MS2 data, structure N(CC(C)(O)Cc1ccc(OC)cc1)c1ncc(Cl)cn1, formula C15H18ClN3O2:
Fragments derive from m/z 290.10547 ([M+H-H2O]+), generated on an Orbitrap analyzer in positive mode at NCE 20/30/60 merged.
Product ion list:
91.05379|0.08 C7H7+,
95.04874|0.05 C6H7O+,
107.04751|0.04 C5H5N3+,
115.00536|0.05 C4H4ClN2+,
121.06436|1.00 C8H9O+,
131.00017|0.03,
142.01624|0.66 C5H5ClN3+,
161.09566|0.09 C11H13O+,
182.04757|0.08 C8H9ClN3+,
290.10534|0.39 C15H17ClN3O+
